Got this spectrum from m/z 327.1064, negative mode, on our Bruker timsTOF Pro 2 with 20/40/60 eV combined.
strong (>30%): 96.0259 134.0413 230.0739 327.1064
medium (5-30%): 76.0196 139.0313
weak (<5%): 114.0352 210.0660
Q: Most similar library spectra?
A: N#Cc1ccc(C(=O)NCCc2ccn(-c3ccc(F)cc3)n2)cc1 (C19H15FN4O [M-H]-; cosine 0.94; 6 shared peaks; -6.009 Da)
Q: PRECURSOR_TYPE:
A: [M-H]-
Q: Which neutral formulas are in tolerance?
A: C11H22ClFN4O2S (+0.2 ppm), C17H14F2N4O (+0.3 ppm), C16H18F2O5 (+4.4 ppm); 63 CHNOPSFCl formulas within 10 ppm
Q: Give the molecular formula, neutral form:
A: C17H14F2N4O
Q: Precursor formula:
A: C17H13F2N4O-
Q: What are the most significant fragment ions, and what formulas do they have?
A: 230.0739 C12H9FN3O-, 139.0313 C6H4FN2O-, 96.0259 C5H3FN-, 76.0196 C5H2N-
Q: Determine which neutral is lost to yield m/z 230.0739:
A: C5H4FN
Q: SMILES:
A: O=C(NCCc1ccn(-c2ccc(F)cc2)n1)c1cncc(F)c1
